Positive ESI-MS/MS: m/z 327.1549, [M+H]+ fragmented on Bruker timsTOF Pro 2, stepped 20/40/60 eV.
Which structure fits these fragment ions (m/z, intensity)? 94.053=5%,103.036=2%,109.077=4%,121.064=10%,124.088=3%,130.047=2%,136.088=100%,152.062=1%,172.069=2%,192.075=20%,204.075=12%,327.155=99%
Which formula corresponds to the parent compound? C14H17F3N6. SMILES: CCc1cc(NCc2nnc3n2CCC(C(F)(F)F)C3)ncn1.
